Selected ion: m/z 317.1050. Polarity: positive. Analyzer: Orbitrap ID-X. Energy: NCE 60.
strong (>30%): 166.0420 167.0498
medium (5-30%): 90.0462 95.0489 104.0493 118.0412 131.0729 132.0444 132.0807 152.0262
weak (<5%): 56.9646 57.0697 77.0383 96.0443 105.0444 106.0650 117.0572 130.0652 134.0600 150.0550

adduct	[M+H]+
formula	C17H17ClN2O2
smiles	O=C(NO)c1ccc(CN2CCCc3cc(Cl)ccc32)cc1
